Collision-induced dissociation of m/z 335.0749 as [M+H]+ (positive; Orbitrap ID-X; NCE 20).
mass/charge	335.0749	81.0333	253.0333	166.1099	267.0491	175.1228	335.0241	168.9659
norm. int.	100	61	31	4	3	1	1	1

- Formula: C16H19BrN2O
- What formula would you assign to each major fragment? 267.0491 C12H16BrN2+; 253.0333 C11H14BrN2+; 166.1099 C9H14N2O+; 81.0333 C5H5O+
- Number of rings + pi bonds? 8
- Elucidated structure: Brc1ccccc1CN1CCN(Cc2ccco2)CC1
- Name: 1-(2-Bromobenzyl)-4-(2-furylmethyl)piperazine
